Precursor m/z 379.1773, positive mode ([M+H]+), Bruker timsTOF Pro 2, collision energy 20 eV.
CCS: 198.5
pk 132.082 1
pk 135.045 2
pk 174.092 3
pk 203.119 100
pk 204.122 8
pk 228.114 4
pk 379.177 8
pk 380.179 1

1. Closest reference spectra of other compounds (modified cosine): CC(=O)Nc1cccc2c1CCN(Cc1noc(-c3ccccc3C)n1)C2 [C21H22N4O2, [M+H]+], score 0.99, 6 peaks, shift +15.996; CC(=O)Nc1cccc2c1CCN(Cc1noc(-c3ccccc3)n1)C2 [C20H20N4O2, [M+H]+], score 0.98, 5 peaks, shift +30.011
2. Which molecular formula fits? C21H22N4O3
3. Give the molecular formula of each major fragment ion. 228.114 C13H14N3O+; 203.119 C12H15N2O+; 174.092 C11H12NO+
4. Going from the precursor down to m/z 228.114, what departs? C8H9NO2
5. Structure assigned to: N-(2-{[5-(4-methoxyphenyl)-1,2,4-oxadiazol-3-yl]methyl}-1,2,3,4-tetrahydroisoquinolin-5-yl)acetamide
6. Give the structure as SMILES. COc1ccc(-c2nc(CN3CCc4c(cccc4NC(C)=O)C3)no2)cc1
